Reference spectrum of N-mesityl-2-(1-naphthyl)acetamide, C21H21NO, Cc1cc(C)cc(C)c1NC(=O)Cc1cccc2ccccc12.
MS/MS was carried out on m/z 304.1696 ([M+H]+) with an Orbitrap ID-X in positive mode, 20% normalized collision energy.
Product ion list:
peak_mz <- c(304.170, 143.085, 141.069, 136.112)
h <- c(100, 6, 16, 22)
ann <- c("C21H22NO+", "C11H11+", "C11H9+", "C9H14N+")
